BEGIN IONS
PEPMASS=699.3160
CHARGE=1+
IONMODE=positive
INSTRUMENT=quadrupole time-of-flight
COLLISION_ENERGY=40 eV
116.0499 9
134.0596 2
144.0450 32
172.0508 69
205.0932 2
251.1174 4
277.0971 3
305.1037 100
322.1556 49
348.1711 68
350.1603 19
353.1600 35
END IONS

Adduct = [2M+H]+
Neutral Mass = 349.1539
Formula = C19H19N5O2
Rdbe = 13
Groups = amide; benzene ring
Smiles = CCNC(=O)c1ccc(NC(=O)c2ccccc2-n2ccnn2)c(C)c1
